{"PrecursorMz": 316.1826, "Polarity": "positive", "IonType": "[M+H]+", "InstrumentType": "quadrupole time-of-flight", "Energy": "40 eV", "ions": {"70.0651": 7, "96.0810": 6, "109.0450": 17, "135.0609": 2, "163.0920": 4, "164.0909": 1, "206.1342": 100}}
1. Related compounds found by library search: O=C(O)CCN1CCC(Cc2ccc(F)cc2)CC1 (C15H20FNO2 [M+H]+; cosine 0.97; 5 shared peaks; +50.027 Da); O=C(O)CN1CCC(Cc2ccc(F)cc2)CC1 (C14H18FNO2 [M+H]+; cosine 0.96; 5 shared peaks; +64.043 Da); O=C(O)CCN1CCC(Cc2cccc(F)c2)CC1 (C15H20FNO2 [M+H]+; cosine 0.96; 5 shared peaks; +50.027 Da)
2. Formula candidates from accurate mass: C9H25N5O7 (-0.2 ppm), C18H22FN3O (+2.0 ppm), C17H27ClFNO (-3.8 ppm); 22 CHNOPSFCl formulas within 10 ppm
3. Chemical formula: C18H22FN3O
4. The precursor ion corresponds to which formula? C18H23FN3O+
5. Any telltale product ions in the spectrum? 109.0450 = fluorobenzyl
6. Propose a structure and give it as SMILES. Fc1ccc(CC2CCN(Cc3nnc(C4CC4)o3)CC2)cc1
